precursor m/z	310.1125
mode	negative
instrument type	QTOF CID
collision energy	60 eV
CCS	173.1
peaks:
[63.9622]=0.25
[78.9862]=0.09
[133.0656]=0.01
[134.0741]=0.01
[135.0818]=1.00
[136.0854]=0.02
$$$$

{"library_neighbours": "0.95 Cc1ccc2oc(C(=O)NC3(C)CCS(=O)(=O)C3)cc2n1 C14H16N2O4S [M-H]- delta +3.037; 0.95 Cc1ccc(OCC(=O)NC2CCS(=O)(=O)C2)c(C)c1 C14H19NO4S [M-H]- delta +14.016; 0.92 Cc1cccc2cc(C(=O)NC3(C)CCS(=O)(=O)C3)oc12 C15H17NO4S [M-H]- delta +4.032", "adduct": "[M-H]-", "formula": "C15H21NO4S", "rdbe": "6", "smiles": "Cc1cc(C)c(OCC(=O)NC2CCS(=O)(=O)C2)c(C)c1", "name": "N-(1,1-dioxo-1lambda6-thiolan-3-yl)-2-(2,4,6-trimethylphenoxy)acetamide"}
